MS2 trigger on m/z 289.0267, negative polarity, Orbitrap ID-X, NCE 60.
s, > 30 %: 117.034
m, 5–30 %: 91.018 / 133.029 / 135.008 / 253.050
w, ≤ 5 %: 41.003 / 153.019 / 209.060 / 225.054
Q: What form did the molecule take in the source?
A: [M+Cl]-
Q: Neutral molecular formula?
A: C15H10O4
Q: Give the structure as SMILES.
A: O=c1cc(-c2ccc(O)cc2)oc2cccc(O)c12
Q: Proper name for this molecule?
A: 4',5-Dihydroxyflavone
